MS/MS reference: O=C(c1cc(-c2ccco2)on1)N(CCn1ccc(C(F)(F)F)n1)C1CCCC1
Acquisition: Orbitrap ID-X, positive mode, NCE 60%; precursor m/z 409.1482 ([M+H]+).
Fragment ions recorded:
LOW [≤ 5 %]:
121.0284,69.0698,133.0396,184.0519,134.0235,117.0259
MID [5–30 %]:
70.0287,45.0335,105.0447,106.0287,163.0478,93.0334,143.0416,204.0579
HIGH [> 30 %]:
205.0609,180.0292,161.0346,95.0127
